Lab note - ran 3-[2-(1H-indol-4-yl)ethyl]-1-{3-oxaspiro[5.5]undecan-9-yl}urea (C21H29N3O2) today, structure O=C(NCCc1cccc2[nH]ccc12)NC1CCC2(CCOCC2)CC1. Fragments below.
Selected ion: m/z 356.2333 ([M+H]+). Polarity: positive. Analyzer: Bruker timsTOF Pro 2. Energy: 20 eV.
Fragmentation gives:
Strong: [144.082 [C10H10N+] 161.108 [C10H13N2+] 170.155 [C10H20NO+] 356.234 [C21H30N3O2+]]
Weak: [153.128 [C10H17O+] 187.087 [C11H11N2O+]]
CCS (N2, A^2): 190.9
